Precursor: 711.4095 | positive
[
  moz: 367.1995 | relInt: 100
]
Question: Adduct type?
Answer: [2M+Na]+
Question: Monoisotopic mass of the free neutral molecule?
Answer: 344.2100
Question: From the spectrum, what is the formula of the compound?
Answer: C20H28N2O3
Question: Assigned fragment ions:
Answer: 367.1995 C20H28N2NaO3+
Question: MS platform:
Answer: Bruker timsTOF Pro 2
Question: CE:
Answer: 40 eV
Question: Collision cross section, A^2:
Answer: 268.6
